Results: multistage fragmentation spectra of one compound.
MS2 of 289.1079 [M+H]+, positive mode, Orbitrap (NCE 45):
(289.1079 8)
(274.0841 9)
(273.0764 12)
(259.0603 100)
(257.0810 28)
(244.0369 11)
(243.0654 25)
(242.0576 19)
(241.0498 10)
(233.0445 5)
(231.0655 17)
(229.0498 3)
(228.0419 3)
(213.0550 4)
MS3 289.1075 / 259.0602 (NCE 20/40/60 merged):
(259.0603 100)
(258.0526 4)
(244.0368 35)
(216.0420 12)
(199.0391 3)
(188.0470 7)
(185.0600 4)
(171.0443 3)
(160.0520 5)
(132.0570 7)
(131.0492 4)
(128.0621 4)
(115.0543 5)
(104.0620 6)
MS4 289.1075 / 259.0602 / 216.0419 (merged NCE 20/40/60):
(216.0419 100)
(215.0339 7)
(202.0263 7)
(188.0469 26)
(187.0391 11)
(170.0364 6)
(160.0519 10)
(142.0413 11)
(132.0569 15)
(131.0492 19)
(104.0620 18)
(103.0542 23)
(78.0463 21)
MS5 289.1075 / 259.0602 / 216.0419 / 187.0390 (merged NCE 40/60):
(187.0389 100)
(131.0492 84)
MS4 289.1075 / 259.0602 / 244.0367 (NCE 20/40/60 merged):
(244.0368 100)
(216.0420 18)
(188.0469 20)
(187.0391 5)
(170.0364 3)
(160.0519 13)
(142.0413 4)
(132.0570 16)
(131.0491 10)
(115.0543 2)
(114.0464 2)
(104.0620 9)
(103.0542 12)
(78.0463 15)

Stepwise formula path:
C16H17O5+, minus C2H6 gives C14H11O5+, minus C2H3O gives C12H8O4+, minus CHO gives C11H7O3+
C16H17O5+, minus C2H6 gives C14H11O5+, minus CH3 gives C13H8O5+
1. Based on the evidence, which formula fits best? C16H16O5
2. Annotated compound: Racemosin
3. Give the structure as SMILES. COc1c2c(c(OC)c3oc(=O)ccc13)OC(C)(C)C=C2
